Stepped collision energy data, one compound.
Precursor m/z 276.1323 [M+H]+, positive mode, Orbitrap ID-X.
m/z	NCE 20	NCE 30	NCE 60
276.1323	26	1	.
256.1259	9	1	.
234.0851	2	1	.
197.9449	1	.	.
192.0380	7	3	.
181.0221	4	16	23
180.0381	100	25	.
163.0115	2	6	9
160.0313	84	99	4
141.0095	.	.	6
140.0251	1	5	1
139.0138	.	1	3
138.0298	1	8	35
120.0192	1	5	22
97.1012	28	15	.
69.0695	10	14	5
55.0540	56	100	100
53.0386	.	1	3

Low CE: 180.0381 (C5H5F3N3O+) most intense. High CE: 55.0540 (C4H7+) most intense.
- What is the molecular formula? C12H16F3N3O
- Tentative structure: CC(C)C1CC(NC(=O)c2[nH]ncc2C(F)(F)F)C1
